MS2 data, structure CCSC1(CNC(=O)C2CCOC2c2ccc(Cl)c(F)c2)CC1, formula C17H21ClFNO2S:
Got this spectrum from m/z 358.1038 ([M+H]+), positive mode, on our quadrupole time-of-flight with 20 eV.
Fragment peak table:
#m/z;RA
115.058;100
158.064;68
130.033;42
278.075;17
132.085;16
272.068;12
96.045;11
296.086;11
Ion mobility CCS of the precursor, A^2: 186.3
